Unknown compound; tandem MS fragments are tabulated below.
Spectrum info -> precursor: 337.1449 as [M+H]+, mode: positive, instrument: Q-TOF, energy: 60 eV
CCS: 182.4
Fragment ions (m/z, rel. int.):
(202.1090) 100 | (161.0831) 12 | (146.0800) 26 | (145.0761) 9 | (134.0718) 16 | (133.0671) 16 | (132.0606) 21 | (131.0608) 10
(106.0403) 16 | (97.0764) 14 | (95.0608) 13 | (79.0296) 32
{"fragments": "202.1090 C10H12N5+; 106.0403 C5H4N3+; 79.0296 C4H3N2+", "formula": "C14H20N6O2S", "smiles": "n1nc(-n2nc(C)cc2C)ccc1N1CCC(S(=O)(=O)NC)C1"}
